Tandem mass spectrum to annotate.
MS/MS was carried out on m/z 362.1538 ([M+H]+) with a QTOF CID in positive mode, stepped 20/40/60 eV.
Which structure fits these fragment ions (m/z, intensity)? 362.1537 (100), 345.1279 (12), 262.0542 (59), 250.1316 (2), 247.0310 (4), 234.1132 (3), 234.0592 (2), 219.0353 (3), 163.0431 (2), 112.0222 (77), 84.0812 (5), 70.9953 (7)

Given [M+H]+, one obtains M = 362.1538 - 1.0073 = 361.1465 Da.
Mass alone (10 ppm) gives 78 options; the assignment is C18H23N3O3S, error +1.4 ppm, RDBE 9.
Identify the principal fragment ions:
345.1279 C18H21N2O3S+, loss of ammonia (H3N)
262.0542 C13H12NO3S+, loss of C5H12N2
234.1132 C13H16NO3+, loss of C5H8N2S
112.0222 C5H6NS+, loss of C13H18N2O3
84.0812 C5H10N+, loss of C13H14N2O3S
The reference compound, COc1cc(C(=O)N2CCCC2CN)ccc1OCc1csc(C)n1, has the formula C18H23N3O3S.
Stereochemical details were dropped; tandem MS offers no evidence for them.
